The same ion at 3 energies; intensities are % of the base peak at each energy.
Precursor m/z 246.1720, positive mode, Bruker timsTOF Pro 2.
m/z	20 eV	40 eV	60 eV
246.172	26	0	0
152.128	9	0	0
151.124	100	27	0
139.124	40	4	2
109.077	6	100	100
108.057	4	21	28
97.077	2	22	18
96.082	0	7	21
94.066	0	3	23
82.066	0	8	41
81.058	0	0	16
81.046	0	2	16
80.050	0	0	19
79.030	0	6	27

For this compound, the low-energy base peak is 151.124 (C9H15N2+) and the high-energy base peak is 109.077 (C6H9N2+).
1. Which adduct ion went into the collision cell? [M+H]+
2. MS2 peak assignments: 151.124 C9H15N2+; 139.124 C8H15N2+; 109.077 C6H9N2+; 108.057 C5H6N3+; 97.077 C5H9N2+; 94.066 C6H8N+; 81.046 C4H5N2+; 80.050 C5H6N+
3. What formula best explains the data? C13H19N5
4. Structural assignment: CCCn1nc(C)c(CNc2cnccn2)c1C
